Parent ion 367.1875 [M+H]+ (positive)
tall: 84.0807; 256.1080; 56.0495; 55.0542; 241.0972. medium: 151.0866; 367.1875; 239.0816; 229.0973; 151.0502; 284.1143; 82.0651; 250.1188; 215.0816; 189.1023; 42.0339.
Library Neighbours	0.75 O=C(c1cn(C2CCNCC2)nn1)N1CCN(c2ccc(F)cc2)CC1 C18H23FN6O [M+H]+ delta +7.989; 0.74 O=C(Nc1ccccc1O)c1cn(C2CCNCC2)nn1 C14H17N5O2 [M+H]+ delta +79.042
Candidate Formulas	C19H22N6O2 (-0.5 ppm), C11H26N8O4S (+1.2 ppm), C12H27F4N4O2P (-1.5 ppm), C24H24F2O (+1.9 ppm), C18H26N2O6 (+3.1 ppm); 31 CHNOPSFCl formulas within 5 ppm
Formula	C19H22N6O2
Fragments	284.1143 C14H14N5O2+, 84.0807 C5H10N+, 82.0651 C5H8N+, 56.0495 C3H6N+, 55.0542 C4H7+
Rdbe	12
Smiles	Cc1nc(-c2cccc(NC(=O)c3cn(C4CCNCC4)nn3)c2)oc1C
Instrument	Orbitrap ID-X, MSn scans merged into one pseudo-MS2
Collision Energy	stepped or merged NCE 20/30/40/60
